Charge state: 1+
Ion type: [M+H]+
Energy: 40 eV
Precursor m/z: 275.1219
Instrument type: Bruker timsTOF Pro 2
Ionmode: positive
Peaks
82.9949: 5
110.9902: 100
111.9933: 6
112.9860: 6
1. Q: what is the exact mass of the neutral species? 274.1140
2. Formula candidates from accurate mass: C15H18N2OS (+2.3 ppm), C20H15F (-4.2 ppm), C7H15ClN10 (-8.6 ppm); 27 CHNOPSFCl formulas within 10 ppm
3. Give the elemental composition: C15H18N2OS
4. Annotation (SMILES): c1cccc(C(CNC(=O)c2ccsc2)N(C)C)c1
5. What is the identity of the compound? N-[2-(dimethylamino)-2-phenylethyl]thiophene-3-carboxamide
